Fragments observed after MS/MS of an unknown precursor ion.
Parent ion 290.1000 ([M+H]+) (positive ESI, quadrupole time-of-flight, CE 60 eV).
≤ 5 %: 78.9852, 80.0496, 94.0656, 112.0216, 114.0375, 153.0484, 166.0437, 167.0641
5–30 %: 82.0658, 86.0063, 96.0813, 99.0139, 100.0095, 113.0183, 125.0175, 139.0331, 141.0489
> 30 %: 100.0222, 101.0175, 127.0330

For [M+H]+ the neutral molecule weighs 290.1000 - 1.0073 = 289.0927.
Accurate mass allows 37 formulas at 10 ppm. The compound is C11H19N3O2S2 (+3.0 ppm, 4 rings plus double bonds).
Observed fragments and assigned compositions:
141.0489 C6H9N2S+, loss of C5H11NO2S
127.0330 C5H7N2S+, loss of C6H13NO2S
125.0175 C5H5N2S+, loss of C6H15NO2S
113.0183 C4H5N2S+, loss of C7H15NO2S
101.0175 C3H5N2S+, loss of C8H15NO2S
100.0222 C4H6NS+, loss of C7H14N2O2S
100.0095 C3H4N2S+, loss of C8H16NO2S
96.0813 C6H10N+, loss of C5H10N2O2S2
86.0063 C3H4NS+, loss of C8H16N2O2S
These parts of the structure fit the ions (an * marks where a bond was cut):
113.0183 *CN(*)c1nccs1
101.0175 *N(*)c1nccs1
100.0095 *N(*)c1nccs1
86.0063 *c1nccs1
Answer: 4-(2-methanesulfonylethyl)-2-methyl-1-(1,3-thiazol-2-yl)piperazine; C11H19N3O2S2; S(C)(=O)(=O)CCN1CCN(c2nccs2)C(C)C1
